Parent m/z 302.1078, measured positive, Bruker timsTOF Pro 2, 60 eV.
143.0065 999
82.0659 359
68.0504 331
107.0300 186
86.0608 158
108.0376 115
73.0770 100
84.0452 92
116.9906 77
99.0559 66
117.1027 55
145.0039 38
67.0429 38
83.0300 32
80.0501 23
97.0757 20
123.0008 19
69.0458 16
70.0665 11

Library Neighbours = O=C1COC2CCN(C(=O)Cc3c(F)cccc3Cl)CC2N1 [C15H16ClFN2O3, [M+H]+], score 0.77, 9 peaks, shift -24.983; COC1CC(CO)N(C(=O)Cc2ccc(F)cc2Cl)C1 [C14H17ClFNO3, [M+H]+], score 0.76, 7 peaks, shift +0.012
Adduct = [M+H]+
Formula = C13H17ClFN3O2
Precursor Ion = C13H18ClFN3O2+
Groups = alcohol; secondary amine; urea; benzene ring; pyrrolidine; aryl fluoride; aryl chloride
Smiles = CN(C(=O)NCc1c(F)cccc1Cl)C1CNCC1O
Name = 1-[(2-chloro-6-fluorophenyl)methyl]-3-[(3S,4S)-4-hydroxypyrrolidin-3-yl]-3-methylurea
